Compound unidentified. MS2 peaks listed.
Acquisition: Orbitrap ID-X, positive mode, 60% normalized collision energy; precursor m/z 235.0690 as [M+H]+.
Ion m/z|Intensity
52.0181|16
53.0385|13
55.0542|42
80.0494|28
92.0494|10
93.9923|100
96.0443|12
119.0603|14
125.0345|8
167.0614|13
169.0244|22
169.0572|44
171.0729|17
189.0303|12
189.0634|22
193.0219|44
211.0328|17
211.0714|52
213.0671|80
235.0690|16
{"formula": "C9H9F3N2O2", "smiles": "O=C(O)c1c(C(F)(F)F)nc2n1CCCC2"}
